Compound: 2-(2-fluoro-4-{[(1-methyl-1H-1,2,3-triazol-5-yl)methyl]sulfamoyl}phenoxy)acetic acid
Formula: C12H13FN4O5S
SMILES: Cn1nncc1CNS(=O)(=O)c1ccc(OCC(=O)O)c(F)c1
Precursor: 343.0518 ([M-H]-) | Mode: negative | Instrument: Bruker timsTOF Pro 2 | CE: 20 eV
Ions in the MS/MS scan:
strong (>30%): 285.0465 [C10H10FN4O3S-]
medium (5-30%): 295.0509 [C11H11N4O4S-] 323.0450 [C12H11N4O5S-]
